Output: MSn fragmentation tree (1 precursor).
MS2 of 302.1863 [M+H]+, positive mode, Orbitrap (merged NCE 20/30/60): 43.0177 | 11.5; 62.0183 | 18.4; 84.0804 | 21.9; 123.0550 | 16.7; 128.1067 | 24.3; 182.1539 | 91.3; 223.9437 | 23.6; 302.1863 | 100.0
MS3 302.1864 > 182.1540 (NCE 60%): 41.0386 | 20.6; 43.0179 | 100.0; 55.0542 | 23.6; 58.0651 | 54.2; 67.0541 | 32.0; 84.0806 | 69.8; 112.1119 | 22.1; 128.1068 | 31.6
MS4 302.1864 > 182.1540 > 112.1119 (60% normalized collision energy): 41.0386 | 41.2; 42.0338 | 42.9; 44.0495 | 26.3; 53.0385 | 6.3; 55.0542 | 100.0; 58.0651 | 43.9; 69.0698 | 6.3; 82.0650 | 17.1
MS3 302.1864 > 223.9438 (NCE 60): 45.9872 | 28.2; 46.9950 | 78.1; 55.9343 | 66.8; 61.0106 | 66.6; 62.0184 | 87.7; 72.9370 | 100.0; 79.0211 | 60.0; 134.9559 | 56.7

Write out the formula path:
C17H24N3O2+ -(C6H4N2O)-> C11H20NO+ -(C4H6O)-> C7H14N+
- Identify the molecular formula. C17H23N3O2
- Any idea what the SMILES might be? N#Cc1ccnc(OCC2CCCN(CC3CCCO3)C2)c1
